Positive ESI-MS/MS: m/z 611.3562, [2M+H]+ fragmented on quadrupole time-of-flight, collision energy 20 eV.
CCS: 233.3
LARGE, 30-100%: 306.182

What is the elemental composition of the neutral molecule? C16H23N3O3
